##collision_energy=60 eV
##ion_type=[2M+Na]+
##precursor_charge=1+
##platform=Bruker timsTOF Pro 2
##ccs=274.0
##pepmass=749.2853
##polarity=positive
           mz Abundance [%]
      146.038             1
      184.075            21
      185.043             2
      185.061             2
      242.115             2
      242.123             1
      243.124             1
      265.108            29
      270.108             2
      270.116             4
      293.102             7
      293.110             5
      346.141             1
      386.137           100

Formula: C22H21NO4
Fragments: 386.137 C22H21NNaO4+; 184.075 C12H10NO+
Smiles: COc1ccc2c(c1)CCCN2C(=O)c1occc1COc1ccccc1
Name: 6-methoxy-1-[3-(phenoxymethyl)furan-2-carbonyl]-1,2,3,4-tetrahydroquinoline
